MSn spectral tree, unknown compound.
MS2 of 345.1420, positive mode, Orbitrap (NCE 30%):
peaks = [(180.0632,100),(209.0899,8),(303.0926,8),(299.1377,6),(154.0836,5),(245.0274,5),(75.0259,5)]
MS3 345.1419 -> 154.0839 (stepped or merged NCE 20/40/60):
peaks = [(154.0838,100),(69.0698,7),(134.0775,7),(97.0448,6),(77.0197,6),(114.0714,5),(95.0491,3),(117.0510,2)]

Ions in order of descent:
C16H20F3N2O3+ -(C10H9NO3)-> C6H11F3N+
Adduct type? [M+H]+. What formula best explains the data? C16H19F3N2O3. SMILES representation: O=C(O)C(CNC(=O)N1CCC(C(F)(F)F)CC1)c1ccccc1.
